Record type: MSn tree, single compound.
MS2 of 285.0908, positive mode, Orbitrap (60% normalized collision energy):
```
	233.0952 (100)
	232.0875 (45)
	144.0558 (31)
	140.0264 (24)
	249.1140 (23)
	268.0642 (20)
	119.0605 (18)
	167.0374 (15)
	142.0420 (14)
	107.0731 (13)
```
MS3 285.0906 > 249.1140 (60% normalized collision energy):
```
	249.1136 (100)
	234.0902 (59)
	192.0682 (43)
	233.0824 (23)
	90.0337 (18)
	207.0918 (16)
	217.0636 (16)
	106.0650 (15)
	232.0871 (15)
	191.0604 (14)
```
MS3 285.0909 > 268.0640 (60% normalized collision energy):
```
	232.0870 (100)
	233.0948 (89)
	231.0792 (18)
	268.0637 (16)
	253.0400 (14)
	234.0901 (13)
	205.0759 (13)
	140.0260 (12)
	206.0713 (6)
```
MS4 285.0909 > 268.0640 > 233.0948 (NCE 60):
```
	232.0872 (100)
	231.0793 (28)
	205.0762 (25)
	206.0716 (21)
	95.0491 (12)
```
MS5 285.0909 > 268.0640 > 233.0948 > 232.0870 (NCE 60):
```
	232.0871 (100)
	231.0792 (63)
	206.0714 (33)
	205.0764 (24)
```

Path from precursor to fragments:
C15H14ClN4+ -(ClH)-> C15H13N4+
C15H14ClN4+ -(H3N)-> C15H11ClN3+ -(Cl)-> C15H11N3+ -(H)-> C15H10N3+
1. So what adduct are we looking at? [M+H]+
2. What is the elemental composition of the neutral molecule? C15H13ClN4
3. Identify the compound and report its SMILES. Cc1ccc(Nc2nc(N)c3ccccc3n2)cc1Cl
4. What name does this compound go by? RPW-24
